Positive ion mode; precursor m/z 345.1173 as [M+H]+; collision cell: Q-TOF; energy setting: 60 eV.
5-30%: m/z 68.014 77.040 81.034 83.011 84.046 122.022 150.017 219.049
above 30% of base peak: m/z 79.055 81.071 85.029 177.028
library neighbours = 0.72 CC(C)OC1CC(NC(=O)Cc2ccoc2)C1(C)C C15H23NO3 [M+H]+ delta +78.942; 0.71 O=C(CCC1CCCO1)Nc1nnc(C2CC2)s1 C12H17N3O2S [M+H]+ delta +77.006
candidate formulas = C14H15F3N4O3 (+1.2 ppm), C11H16N6O7 (+5.7 ppm), C14H21ClN4O2S (+7.7 ppm); 82 CHNOPSFCl formulas within 10 ppm
formula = C14H15F3N4O3
smiles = FC(F)(F)COc1cnc(-c2noc(CCC3CCCO3)n2)cn1
